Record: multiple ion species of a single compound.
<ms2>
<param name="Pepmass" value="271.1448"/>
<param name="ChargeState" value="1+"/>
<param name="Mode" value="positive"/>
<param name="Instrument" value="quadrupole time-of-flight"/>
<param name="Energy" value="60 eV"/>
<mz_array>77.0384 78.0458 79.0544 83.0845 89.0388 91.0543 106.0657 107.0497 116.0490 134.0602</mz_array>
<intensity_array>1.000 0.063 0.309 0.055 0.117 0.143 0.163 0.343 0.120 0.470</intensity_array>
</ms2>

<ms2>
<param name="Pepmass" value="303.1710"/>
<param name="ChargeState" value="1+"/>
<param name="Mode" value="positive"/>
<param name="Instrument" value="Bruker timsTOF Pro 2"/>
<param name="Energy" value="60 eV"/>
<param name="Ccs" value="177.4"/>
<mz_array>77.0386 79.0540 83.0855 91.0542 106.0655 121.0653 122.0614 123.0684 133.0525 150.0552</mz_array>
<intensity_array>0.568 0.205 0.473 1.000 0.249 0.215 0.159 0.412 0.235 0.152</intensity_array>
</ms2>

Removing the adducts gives 302.1637 from 271.1448 as [M+H-CH3OH]+; 302.1637 from 303.1710 as [M+H]+.
Formula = C17H22N2O3
Fragments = from the [M+H]+ precursor, 133.0525 C8H7NO+, 123.0684 C7H9NO+, 91.0542 C7H7+, 83.0855 C6H11+, 77.0386 C6H5+
Smiles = COc1cc(C)ccc1OCc1noc(C2CCCCC2)n1
